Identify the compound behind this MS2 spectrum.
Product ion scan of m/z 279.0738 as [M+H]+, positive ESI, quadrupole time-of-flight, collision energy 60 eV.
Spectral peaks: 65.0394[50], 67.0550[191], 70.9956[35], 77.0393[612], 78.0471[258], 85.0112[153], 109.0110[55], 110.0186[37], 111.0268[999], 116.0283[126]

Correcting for [M+H]+, the parent compound comes out at 279.0738 - 1.0073 = 278.0665 Da.
Even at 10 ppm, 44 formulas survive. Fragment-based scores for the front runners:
C12H14N4S2 +1.9 ppm, 100%
C11H19ClN2S2 -4.7 ppm, 100%
C11H10F4N2O2 -4.7 ppm, 100%
C12H14F3O2P -6.6 ppm, 100%
C11H18O4S2 +6.7 ppm, 100%
On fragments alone C12H14N4S2 and C11H18O4S2 are a draw. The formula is C12H14N4S2 (+1.9 ppm, RDBE 8).
Subformula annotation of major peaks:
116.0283 C3H6N3S+, loss of C9H9NS
111.0268 C6H7S+, loss of C6H8N4S
110.0186 C6H6S+, loss of C6H9N4S
109.0110 C6H5S+, loss of C6H10N4S
85.0112 C4H5S+, loss of C8H10N4S
Confirmed: Cc1nnc(SCCC#N)n1CCc1cccs1 (C12H14N4S2).
